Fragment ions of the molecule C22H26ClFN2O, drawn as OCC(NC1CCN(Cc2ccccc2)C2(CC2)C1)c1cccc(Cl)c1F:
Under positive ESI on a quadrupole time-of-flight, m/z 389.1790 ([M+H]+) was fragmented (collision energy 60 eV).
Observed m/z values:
30-100%: m/z 91.0550
5-30%: m/z 110.0967 [C7H12N+]; 108.0816; 82.0665 [C5H8N+]
0-5%: m/z 172.0340 [C8H8ClFN+]; 155.0065 [C8H5ClF+]; 143.0070 [C7H5ClF+]; 137.0639 [C8H8FN+]; 125.0159; 109.0457 [C7H6F+]; 94.0659; 84.0822 [C5H10N+]
